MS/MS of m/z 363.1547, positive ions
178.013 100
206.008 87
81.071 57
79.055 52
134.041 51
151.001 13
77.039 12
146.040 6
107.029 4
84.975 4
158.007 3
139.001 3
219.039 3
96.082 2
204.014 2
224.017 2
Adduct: [M+H]+
Candidate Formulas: C19H23FN2O2S (+2.8 ppm), C9H21F3N8O2S (+3.9 ppm), C11H28ClFN6S2 (-4.2 ppm), C11H27N2O9P (+5.5 ppm); 89 CHNOPSFCl formulas within 10 ppm
Formula: C19H23FN2O2S
Fragments: 206.008 C10H5FNOS+, 178.013 C9H5FNS+, 81.071 C6H9+, 79.055 C6H7+, 77.039 C6H5+
Smiles: CC1(C)C(OCC)CC1N(C)C(=O)c1csc(-c2ccccc2F)n1
Instrument: Bruker timsTOF Pro 2
Collision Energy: 60 eV
Ccs: 185.9
